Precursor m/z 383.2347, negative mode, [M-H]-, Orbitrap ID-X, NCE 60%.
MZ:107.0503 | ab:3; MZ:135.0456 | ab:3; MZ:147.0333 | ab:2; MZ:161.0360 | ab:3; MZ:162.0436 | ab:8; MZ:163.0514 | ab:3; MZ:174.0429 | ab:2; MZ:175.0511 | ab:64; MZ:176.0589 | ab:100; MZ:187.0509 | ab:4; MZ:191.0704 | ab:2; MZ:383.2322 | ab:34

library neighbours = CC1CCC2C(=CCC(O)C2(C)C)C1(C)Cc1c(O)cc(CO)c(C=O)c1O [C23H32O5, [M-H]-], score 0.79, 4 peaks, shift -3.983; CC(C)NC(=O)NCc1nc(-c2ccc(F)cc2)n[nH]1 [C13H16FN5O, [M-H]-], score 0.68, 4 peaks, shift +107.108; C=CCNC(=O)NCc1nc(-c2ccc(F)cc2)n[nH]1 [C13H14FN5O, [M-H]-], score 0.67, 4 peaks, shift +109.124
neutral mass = 384.2413
formula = C23H32N2O3
fragments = 176.0589 C9H8N2O2-, 175.0511 C9H7N2O2-, 162.0436 C8H6N2O2-
rdbe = 9
smiles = CC1CCC2C(C)(C)C(O)CCC2(C)C12Cc1c(O)cc3c(c1O2)C(N)=NC3
